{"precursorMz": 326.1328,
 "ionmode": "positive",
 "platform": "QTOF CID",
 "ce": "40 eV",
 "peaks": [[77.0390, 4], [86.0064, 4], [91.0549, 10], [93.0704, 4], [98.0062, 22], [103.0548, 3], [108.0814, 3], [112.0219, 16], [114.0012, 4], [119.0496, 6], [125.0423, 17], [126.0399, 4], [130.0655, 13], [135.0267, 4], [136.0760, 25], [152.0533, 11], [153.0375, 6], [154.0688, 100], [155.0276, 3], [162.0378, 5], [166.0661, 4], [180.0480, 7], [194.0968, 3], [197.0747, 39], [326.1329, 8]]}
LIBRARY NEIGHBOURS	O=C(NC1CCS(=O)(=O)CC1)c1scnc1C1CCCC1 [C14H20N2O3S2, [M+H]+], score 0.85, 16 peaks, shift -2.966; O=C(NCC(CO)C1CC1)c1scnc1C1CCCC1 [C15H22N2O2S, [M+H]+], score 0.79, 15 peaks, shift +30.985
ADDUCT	[M+H]+
CANDIDATE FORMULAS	C18H19N3OS (+2.0 ppm), C17H24ClNOS (-3.7 ppm), C20H20ClNO (+6.7 ppm), C11H16FN9S (+6.7 ppm); 46 CHNOPSFCl formulas within 10 ppm
FORMULA	C18H19N3OS
DIAGNOSTIC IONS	91.0549 = benzyl/tropylium; 77.0390 = phenyl
SMILES	CC(NC(=O)c1scnc1C1CCCC1)c1ccc(C#N)cc1
NAME	N-[1-(4-cyanophenyl)ethyl]-4-cyclopentyl-1,3-thiazole-5-carboxamide
